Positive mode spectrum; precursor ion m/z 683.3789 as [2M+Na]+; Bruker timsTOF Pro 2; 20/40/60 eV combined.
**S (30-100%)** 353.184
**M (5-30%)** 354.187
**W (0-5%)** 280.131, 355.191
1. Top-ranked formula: C19H26N2O3
2. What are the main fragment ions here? 353.184 C19H26N2NaO3+; 280.131 C16H19NNaO2+
3. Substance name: 2-[3-hydroxy-1-(5-phenylpent-4-enoyl)piperidin-3-yl]-N-methylacetamide
4. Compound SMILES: CNC(=O)CC1(O)CCCN(C(=O)CCC=Cc2ccccc2)C1
